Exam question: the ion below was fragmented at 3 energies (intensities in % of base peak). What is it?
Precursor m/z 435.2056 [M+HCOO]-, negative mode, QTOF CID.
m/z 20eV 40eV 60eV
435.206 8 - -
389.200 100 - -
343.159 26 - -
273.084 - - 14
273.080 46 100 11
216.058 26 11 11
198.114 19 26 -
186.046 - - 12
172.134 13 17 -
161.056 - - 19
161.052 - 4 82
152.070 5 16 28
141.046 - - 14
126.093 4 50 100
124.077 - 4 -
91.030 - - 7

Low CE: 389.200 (C20H26FN4O3-) most intense. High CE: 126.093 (C7H12NO-) most intense.
So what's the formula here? C20H27FN4O3
Annotated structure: CCOC1CC(O)(CNC(=O)NCc2ccc(-n3ccnc3)c(F)c2)C1(C)C
